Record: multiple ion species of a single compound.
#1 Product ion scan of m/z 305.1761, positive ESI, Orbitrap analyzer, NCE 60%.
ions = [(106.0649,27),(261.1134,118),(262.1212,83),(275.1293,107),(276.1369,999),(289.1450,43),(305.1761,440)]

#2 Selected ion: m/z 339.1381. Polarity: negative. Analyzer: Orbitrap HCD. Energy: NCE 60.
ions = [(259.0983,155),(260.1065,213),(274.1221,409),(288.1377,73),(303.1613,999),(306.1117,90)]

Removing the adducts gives 304.1688 from 305.1761 as [M+H]+; 304.1687 from 339.1381 as [M+Cl]-.
FORMULA	C19H20N4
FRAGMENTS	from the [M+H]+ precursor, 289.1450 C18H17N4+; 276.1369 C17H16N4+; 275.1293 C17H15N4+; 262.1212 C16H14N4+; 261.1134 C16H13N4+
SMILES	CCCc1nc2c(C)cc(-c3nc4ccccc4n3C)cc2[nH]1
